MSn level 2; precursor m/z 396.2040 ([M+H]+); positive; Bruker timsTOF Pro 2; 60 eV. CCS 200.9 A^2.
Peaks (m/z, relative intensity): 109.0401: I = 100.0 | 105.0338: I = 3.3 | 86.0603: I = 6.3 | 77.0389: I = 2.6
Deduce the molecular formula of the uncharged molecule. C21H25N5O3
Peaks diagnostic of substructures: 77.0389 = phenyl
Structure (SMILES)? Cc1cc(C(=O)N2CCOCC2c2noc(-c3ccccc3)n2)nn1C(C)(C)C
